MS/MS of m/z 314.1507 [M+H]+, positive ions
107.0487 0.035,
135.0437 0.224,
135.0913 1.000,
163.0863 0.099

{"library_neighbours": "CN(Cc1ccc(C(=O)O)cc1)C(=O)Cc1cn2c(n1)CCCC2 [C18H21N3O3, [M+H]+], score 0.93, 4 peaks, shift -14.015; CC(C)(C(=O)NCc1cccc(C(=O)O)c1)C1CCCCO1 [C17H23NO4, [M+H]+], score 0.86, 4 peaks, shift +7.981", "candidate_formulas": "C12H22F3N3OS (-0.5 ppm), C8H21FN7O3P (+2.1 ppm), C17H19N3O3 (+2.5 ppm); 16 CHNOPSFCl formulas within 5 ppm", "formula": "C17H19N3O3", "fragments": "163.0863 C9H11N2O+; 135.0913 C8H11N2+; 135.0437 C8H7O2+; 107.0487 C7H7O+", "smiles": "O=C(Cc1cn2c(n1)CCCC2)NCc1ccc(C(=O)O)cc1", "instrument": "Orbitrap ID-X", "collision_energy": "NCE 45"}
